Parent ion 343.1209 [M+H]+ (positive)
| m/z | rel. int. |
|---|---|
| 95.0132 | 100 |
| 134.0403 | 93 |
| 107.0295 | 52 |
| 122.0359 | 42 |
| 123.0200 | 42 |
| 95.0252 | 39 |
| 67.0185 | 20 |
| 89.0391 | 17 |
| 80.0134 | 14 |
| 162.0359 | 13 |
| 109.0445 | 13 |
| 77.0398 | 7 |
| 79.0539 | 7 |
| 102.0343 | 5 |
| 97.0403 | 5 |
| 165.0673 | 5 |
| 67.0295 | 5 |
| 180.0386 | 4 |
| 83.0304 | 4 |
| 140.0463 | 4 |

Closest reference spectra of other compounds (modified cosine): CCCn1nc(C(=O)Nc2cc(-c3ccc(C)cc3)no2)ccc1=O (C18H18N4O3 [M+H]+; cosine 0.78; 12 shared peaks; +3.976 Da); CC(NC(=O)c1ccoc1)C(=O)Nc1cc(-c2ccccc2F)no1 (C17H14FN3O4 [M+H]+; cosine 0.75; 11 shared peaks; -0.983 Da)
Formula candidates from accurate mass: C11H20ClF5N2O2 (+0.8 ppm), C17H15FN4O3 (+2.4 ppm), C15H20FN2O4P (-2.5 ppm), C14H19ClF4N2O (+4.1 ppm); 74 CHNOPSFCl formulas within 10 ppm
Neutral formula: C17H15FN4O3
Key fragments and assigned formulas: 162.0359 C9H5FNO+, 134.0403 C8H5FN+, 80.0134 C4H2NO+
Groups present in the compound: amide; benzene ring; aryl fluoride
Which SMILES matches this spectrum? CCCn1nc(C(=O)Nc2cc(-c3ccccc3F)no2)ccc1=O
Instrument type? Bruker timsTOF Pro 2
Energy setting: 60 eV
Collision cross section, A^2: 183.6
